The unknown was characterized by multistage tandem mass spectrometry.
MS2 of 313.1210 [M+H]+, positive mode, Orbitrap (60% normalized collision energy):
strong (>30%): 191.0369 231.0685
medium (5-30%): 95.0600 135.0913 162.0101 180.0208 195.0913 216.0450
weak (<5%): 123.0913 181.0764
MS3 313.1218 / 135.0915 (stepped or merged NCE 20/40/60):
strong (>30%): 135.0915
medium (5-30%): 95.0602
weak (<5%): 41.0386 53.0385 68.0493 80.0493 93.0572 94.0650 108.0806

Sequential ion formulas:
C17H18ClN4+, minus C9H7ClN2 gives C8H11N2+
Formula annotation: C17H17ClN4
Output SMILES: c1nn(CC2CN(c3ccc4cc(Cl)ccc4n3)C2)cc1C
What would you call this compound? 6-chloro-2-{3-[(4-methyl-1H-pyrazol-1-yl)methyl]azetidin-1-yl}quinoline
